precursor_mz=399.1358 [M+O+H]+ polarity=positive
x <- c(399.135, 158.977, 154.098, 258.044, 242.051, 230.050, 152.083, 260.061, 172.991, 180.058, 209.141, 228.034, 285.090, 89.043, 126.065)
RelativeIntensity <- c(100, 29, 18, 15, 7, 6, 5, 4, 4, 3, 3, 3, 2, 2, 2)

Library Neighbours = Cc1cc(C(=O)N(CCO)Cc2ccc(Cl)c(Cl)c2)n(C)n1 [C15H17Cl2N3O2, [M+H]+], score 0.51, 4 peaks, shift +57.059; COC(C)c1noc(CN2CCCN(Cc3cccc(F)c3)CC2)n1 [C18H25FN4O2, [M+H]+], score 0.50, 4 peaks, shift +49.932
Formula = C18H24Cl2N4O
Precursor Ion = C18H25Cl2N4O2+
Smiles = Cc1nc(CN2CCCN(CCCc3c(Cl)cccc3Cl)CC2)no1
Instrument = Bruker timsTOF Pro 2
Collision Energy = 20/40/60 eV combined
Ccs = 193.6
